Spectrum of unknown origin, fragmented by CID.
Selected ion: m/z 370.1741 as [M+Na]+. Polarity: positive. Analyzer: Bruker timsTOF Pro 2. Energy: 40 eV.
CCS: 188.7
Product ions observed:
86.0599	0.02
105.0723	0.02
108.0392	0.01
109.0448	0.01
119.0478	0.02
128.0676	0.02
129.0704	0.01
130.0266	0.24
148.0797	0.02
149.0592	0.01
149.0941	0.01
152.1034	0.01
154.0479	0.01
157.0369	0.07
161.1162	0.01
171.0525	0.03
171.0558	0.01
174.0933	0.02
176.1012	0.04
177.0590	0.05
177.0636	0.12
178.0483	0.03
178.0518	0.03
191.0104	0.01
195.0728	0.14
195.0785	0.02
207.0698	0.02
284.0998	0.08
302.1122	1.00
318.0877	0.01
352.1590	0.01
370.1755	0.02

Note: [M+Na]+ assumed; M = 370.1741 - 22.9892 = 347.1849 Da.
Within 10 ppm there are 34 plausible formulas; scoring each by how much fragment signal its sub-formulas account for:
C11H25N9O2S -0.9 ppm, 87%
C18H25N3O4 +1.1 ppm, 93%
C12H26N7O3P +4.0 ppm, 89%
Chosen: C18H25N3O4. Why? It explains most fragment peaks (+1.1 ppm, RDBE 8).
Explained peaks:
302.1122 C13H17N3NaO4+, loss of C5H8
284.0998 C13H15N3NaO3+, loss of C5H10O
195.0728 C7H12N2NaO3+, loss of C11H13NO
177.0636 C7H10N2NaO2+, loss of C11H15NO2
130.0266 C6H5NNaO+, loss of C12H20N2O3
Assign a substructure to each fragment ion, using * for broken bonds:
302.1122 *Oc1ncccc1CNC(=O)C1COCCN1C(C)=O
284.0998 *c1ncccc1CNC(=O)C1COCCN1C(C)=O
195.0728 *NC(=O)C1COCCN1C(C)=O
130.0266 *Cc1cccnc1O*
Identified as 4-acetyl-N-{[2-(cyclopentyloxy)pyridin-3-yl]methyl}morpholine-3-carboxamide (C18H25N3O4); SMILES: CC(=O)N1CCOCC1C(=O)NCc1cccnc1OC1CCCC1
